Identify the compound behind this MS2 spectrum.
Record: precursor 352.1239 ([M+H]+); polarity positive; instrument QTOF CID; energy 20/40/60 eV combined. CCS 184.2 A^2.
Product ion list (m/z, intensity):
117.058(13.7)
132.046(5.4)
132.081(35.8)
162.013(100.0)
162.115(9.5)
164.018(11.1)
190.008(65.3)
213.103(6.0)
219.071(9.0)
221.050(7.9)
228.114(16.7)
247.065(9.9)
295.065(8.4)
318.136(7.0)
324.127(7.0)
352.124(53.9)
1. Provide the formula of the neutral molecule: C18H17N5OS
2. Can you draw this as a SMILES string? CN1CCN(C(=O)c2cnc(-c3ncccn3)s2)c2ccccc2C1
